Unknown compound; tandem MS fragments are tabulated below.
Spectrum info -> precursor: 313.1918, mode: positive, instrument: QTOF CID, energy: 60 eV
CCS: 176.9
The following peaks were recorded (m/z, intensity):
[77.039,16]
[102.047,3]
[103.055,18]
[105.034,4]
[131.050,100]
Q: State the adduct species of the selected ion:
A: [M+H]+
Q: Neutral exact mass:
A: 312.1838
Q: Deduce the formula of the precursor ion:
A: C19H25N2O2+
Q: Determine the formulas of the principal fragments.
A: 131.050 C9H7O+, 103.055 C8H7+, 77.039 C6H5+
Q: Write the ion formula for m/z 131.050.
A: C9H7O+
Q: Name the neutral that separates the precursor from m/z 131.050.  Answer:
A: C10H18N2O
Q: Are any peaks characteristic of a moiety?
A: 77.039 = phenyl
Q: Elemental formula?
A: C19H24N2O2
Q: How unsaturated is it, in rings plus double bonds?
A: 9
Q: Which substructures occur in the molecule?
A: amide; secondary amine; benzene ring; piperidine; furan
Q: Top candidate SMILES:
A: CC1CN(C(=O)C2CC2)CCC1NCc1cc2ccccc2o1
